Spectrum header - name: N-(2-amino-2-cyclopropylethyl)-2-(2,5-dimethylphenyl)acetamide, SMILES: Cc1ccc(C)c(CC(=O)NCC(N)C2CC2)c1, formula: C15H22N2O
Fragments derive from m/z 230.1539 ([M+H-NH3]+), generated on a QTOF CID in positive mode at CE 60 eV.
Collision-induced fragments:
idx            mass/charge    Height         label
-----------------------------------------------------------
1              65.0386        0.05           C5H5+
2              77.0390        0.43           C6H5+
3              79.0539        0.09
4              91.0549        1.00           C7H7+
5              93.0710        0.07           C7H9+
6              103.0550       0.23           C8H7+
7              104.0633       0.24           C8H8+
8              115.0550       0.14           C9H7+
9              117.0716       0.19           C9H9+
10             119.0865       0.59           C9H11+
